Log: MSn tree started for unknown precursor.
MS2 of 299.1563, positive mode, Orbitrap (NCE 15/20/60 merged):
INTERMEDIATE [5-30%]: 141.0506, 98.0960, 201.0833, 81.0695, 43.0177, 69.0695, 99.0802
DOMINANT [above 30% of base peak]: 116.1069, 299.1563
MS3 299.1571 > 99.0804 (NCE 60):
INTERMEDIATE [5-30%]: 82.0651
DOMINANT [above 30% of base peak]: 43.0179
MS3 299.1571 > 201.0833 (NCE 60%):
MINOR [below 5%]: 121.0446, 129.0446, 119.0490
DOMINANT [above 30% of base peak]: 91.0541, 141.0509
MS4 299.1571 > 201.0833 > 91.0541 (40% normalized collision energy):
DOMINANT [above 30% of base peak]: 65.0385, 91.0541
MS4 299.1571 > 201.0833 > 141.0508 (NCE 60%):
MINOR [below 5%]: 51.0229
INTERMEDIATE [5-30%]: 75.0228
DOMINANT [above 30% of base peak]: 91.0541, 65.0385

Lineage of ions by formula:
C15H21F2N2O2+ -(C9H10F2N2O)-> C6H11O+
C15H21F2N2O2+ -(C6H10O)-> C9H11F2N2O+ -(C2H4F2N2O)-> C7H7+
C15H21F2N2O2+ -(C6H10O)-> C9H11F2N2O+ -(CH4N2O)-> C8H7F2+
ADDUCT: [M+H]+
FORMULA: C15H20F2N2O2
SMILES: CC1(C)OCCC1NC(=O)NCc1ccc(C(F)F)cc1
NAME: 1-{[4-(difluoromethyl)phenyl]methyl}-3-(2,2-dimethyloxolan-3-yl)urea
